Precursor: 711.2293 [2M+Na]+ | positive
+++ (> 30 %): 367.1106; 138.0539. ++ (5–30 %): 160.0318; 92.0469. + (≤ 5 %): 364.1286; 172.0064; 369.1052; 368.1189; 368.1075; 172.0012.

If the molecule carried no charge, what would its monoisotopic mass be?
344.1206
Give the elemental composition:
C15H21FN2O4S
Note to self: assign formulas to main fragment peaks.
92.0469 C4H7NNa+
Structure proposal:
CCC(Cc1ccc(F)cc1)NS(=O)(=O)N1CCCC1C(=O)O
Compound:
1-{[1-(4-fluorophenyl)butan-2-yl]sulfamoyl}pyrrolidine-2-carboxylic acid
Which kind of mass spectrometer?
Bruker timsTOF Pro 2
Which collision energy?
40 eV
Collision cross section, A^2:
251.8
